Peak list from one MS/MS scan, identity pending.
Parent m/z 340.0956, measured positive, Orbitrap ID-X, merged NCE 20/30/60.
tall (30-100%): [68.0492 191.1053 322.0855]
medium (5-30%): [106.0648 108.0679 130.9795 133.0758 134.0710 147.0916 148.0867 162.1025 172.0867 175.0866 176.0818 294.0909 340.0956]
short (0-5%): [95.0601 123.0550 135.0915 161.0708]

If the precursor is [M+H]+, then M = 340.0956 - 1.0073 = 339.0883 Da.
Within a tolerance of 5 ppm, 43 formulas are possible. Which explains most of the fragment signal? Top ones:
C16H14N5O2P -0.6 ppm, 75%
C12H19F2N3O2S2 -1.0 ppm, 85%
C17H14ClN5O -1.1 ppm, 93%
C14H17N3O5S -1.7 ppm, 100%
C13H15FN5O3P -3.9 ppm, 97%
Anyone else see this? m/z 130.9795 fits C4H3O3S+ from C14H17N3O5S but nothing from C13H15FN5O3P.
Note: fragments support C14H17N3O5S best. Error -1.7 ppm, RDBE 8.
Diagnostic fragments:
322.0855 C14H16N3O4S+, loss of water (H2O)
191.1053 C10H13N3O+, loss of C4H5O4S
176.0818 C9H10N3O+, loss of C5H8O4S
147.0916 C9H11N2+, loss of C5H7NO5S
68.0492 C4H6N+, loss of C10H12N2O5S
Substructure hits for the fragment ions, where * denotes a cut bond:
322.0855 *C(=O)c1cn(C)nc1C1CCCN(S(=O)(=O)c2ccoc2)C1
191.1053 *C(=O)c1cn(C)nc1C1CCCN(*)C1
We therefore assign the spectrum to Cn1cc(C(=O)O)c(C2CCCN(S(=O)(=O)c3ccoc3)C2)n1, a compound of formula C14H17N3O5S.
